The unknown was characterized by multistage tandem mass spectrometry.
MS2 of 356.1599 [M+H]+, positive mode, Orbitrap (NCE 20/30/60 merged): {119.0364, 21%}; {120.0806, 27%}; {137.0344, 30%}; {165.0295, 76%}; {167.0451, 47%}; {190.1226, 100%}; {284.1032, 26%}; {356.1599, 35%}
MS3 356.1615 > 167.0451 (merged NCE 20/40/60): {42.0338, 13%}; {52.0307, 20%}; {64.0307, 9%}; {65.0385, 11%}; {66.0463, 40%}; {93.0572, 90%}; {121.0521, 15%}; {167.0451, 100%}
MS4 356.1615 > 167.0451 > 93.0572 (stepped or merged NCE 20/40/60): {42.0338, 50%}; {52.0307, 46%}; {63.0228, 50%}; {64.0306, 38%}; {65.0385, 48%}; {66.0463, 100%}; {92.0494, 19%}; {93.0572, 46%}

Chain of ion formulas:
C19H22N3O4+ -(C12H15NO)-> C7H7N2O3+ -(CNO3)-> C6H7N+
1. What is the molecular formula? C19H21N3O4
2. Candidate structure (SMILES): Cc1ncc([N+](=O)[O-])cc1C(=O)N1CC(c2ccccc2)OCC1(C)C
